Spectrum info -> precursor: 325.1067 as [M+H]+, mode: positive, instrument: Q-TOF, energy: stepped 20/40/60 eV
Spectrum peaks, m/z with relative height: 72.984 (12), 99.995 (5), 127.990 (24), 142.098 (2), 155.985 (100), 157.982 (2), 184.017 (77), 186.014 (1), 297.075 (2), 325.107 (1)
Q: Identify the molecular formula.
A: C14H17ClN4O3
Q: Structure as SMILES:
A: CCOc1ncc(C(=O)N(C)Cc2nc(CC)no2)cc1Cl
